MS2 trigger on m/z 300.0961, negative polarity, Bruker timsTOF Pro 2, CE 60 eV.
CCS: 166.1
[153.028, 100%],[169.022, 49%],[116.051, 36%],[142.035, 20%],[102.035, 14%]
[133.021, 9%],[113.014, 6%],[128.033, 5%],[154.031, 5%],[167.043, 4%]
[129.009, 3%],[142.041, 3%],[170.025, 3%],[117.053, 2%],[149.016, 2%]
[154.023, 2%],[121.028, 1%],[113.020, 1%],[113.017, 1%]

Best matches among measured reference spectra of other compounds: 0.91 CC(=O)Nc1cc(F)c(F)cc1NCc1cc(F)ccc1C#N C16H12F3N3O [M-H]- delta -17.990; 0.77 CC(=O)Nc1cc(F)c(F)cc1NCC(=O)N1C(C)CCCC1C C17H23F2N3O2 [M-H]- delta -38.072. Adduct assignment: [M-H]-. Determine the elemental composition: C16H13F2N3O. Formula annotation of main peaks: 169.022 C7H3F2N2O-; 153.028 C7H3F2N2-; 142.035 C6H4F2N2-; 116.051 C8H6N-; 102.035 C7H4N-. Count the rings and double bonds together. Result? 11. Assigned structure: CC(=O)Nc1cc(F)c(F)cc1NCc1ccccc1C#N. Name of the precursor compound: N-(2-{[(2-cyanophenyl)methyl]amino}-4,5-difluorophenyl)acetamide.
